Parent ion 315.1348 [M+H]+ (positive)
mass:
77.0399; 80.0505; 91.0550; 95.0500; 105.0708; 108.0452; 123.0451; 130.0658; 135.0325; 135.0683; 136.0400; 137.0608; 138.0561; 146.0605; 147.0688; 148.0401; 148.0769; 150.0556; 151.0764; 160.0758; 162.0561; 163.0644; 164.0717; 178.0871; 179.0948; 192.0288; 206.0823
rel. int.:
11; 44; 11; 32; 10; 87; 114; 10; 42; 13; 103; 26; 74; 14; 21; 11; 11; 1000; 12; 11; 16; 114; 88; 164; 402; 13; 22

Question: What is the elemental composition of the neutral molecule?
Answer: C17H18N2O4
Question: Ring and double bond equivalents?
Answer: 10
Question: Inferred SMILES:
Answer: COc1ccc2c(c1)N(C(=O)c1cc(C3CC3)no1)CC(C)O2
Question: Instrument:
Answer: Bruker timsTOF Pro 2
Question: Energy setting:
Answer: 40 eV
Question: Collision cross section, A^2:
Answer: 174.1
